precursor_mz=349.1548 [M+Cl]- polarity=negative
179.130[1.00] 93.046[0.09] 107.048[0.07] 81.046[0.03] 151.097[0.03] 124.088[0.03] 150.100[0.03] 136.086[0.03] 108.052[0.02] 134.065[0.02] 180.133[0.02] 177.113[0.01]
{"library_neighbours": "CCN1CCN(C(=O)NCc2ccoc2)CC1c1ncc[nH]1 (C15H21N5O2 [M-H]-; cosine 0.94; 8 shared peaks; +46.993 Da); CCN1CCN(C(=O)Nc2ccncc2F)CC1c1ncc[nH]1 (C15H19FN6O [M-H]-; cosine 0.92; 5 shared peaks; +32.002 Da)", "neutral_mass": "314.1855", "candidate_formulas": "C16H22N6O (-0.4 ppm), C15H26N2O5 (+3.9 ppm), C16H27FN2OS (+8.2 ppm); 23 CHNOPSFCl formulas within 10 ppm", "formula": "C16H22N6O", "fragments": "179.130 C9H15N4-, 93.046 C5H5N2-, 81.046 C4H5N2-", "smiles": "CCN1CCN(C(=O)Nc2cnccc2C)CC1c1ncc[nH]1", "name": "4-ethyl-3-(1H-imidazol-2-yl)-N-(4-methylpyridin-3-yl)piperazine-1-carboxamide", "instrument": "Bruker timsTOF Pro 2", "collision_energy": "60 eV", "ccs": "182.6"}
